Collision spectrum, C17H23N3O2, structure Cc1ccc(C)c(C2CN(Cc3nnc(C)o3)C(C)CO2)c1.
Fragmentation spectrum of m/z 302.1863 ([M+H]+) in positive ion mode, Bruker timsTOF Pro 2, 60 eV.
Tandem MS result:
158.0967 (38) <C11H12N+> / 145.0887 (62) <C10H11N+> / 144.0811 (100) <C10H10N+> / 133.1013 (11) <C10H13+> / 131.0857 (23) <C10H11+> / 130.0665 (41) / 129.0697 (16) <C10H9+> / 128.0620 (11) <C10H8+> / 119.0857 (26) <C9H11+> / 117.0693 (14) <C9H9+> / 116.0622 (27) <C9H8+> / 115.0546 (20) <C9H7+> / 105.0701 (16) <C8H9+> / 103.0544 (5) <C8H7+> / 91.0544 (46) <C7H7+> / 85.0395 (7) <C3H5N2O+> / 79.0541 (7) / 77.0385 (9) <C6H5+> / 70.0651 (5) <C4H8N+>
